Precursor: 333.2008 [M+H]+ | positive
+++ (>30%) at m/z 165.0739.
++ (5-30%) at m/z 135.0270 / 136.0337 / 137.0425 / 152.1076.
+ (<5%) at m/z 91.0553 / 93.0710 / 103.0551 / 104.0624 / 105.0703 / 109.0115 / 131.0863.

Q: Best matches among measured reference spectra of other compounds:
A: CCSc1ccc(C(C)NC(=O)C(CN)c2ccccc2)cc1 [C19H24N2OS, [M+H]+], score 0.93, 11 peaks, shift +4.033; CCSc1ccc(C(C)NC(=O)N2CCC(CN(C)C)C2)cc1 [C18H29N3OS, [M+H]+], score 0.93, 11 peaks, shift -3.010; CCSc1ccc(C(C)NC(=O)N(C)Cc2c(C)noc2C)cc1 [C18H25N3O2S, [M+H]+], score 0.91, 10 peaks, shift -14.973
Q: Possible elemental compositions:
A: C16H29FN2O2S (+0.4 ppm), C19H28N2OS (+3.9 ppm), C21H29ClO (+8.5 ppm); 27 CHNOPSFCl formulas within 10 ppm
Q: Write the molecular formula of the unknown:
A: C19H28N2OS
Q: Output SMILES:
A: CCSc1ccc(C(C)NC(=O)CC2CC3CCC(C2)N3)cc1
Q: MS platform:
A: Bruker timsTOF Pro 2
Q: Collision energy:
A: 40 eV
